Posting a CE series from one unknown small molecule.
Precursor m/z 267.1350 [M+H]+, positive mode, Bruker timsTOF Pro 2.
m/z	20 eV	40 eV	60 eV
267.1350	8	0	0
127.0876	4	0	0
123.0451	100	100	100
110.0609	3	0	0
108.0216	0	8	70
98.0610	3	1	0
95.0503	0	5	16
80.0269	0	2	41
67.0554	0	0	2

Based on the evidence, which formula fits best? C13H18N2O4. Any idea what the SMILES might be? CCc1occc1C(=O)N1CCC(O)(C(N)=O)CC1. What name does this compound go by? 1-(2-ethylfuran-3-carbonyl)-4-hydroxypiperidine-4-carboxamide.
